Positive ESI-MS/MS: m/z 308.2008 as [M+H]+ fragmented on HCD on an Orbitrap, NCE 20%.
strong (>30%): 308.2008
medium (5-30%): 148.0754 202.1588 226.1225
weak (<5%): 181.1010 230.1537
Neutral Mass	307.1936
Formula	C21H25NO
Fragments	230.1537 C15H20NO+, 226.1225 C15H16NO+, 202.1588 C14H20N+, 181.1010 C14H13+, 148.0754 C9H10NO+
Neutral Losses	C6H6 (benzene) to 230.1537
Rdbe	10
Smiles	CC(C(=O)NC1CCCCC1)(c1ccccc1)c1ccccc1
